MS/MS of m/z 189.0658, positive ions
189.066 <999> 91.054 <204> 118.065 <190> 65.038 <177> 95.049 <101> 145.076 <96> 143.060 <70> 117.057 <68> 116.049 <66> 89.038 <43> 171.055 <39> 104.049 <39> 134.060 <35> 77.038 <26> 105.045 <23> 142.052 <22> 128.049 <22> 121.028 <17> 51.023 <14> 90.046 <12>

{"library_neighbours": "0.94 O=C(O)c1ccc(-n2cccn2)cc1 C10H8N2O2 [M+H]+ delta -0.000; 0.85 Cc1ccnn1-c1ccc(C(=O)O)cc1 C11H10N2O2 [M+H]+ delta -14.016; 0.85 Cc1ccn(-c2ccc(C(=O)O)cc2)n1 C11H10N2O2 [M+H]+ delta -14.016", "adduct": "[M+H]+", "formula": "C10H8N2O2", "diagnostic_ions": "77.038 = phenyl", "smiles": "n1cccn1-c1cccc(C(=O)O)c1", "name": "3-(1H-pyrazol-1-yl)benzoic acid", "instrument": "Orbitrap ID-X, MSn scans merged into one pseudo-MS2", "collision_energy": "stepped or merged NCE 20/40/45/60"}
